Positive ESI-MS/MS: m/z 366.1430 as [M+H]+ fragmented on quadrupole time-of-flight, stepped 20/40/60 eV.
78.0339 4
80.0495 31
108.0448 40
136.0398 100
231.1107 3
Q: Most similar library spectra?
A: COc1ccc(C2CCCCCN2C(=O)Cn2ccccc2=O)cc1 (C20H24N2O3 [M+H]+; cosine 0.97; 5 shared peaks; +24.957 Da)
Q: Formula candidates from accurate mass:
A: C13H24FN5O2S2 (+0.5 ppm), C18H18F3N3O2 (+1.7 ppm), C13H16F5N7 (-8.2 ppm), C10H19F4N5O5 (+9.6 ppm); 88 CHNOPSFCl formulas within 10 ppm
Q: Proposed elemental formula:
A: C18H18F3N3O2
Q: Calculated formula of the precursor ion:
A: C18H19F3N3O2+
Q: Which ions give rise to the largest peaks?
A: 136.0398 C7H6NO2+, 108.0448 C6H6NO+, 80.0495 C5H6N+, 78.0339 C5H4N+
Q: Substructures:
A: amide, aniline nitrogen, benzene ring, pyridine, piperazine, trifluoromethyl
Q: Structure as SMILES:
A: O=C(Cn1ccccc1=O)N1CCN(c2cccc(C(F)(F)F)c2)CC1
